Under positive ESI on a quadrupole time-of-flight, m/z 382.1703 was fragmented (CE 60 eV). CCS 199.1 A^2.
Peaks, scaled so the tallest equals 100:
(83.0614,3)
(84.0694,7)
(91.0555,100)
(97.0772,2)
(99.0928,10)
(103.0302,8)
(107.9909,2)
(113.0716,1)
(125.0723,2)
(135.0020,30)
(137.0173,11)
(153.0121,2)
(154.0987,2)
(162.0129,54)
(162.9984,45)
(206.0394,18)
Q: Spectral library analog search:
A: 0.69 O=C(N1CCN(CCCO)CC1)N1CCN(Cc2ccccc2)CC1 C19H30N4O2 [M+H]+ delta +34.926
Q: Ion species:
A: [M+H]+
Q: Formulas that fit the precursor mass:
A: C20H23N5OS (+1.8 ppm), C14H25F2N5O3S (-4.2 ppm), C14H27F4NO4S (+8.7 ppm); 78 CHNOPSFCl formulas within 10 ppm
Q: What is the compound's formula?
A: C20H23N5OS
Q: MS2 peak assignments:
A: 206.0394 C9H8N3OS+; 162.9984 C7H3N2OS+; 162.0129 C7H4N3S+; 137.0173 C6H5N2S+; 135.0020 C6H3N2S+; 99.0928 C5H11N2+; 91.0555 C7H7+; 84.0694 C4H8N2+
Q: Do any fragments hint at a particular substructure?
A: 91.0555 = benzyl/tropylium
Q: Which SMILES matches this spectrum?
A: O=C(NCCN1CCN(Cc2ccccc2)CC1)c1nc2cccnc2s1
